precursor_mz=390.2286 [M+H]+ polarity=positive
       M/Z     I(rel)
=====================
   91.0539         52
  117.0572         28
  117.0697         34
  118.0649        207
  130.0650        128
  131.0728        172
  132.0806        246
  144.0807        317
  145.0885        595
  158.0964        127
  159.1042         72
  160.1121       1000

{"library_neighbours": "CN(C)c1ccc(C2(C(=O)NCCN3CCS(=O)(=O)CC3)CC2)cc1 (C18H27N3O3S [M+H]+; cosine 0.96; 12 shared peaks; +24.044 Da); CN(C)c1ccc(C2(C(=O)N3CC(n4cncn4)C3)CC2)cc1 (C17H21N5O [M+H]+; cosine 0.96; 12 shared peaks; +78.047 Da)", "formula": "C23H27N5O", "instrument": "Orbitrap ID-X", "collision_energy": "NCE 60%"}
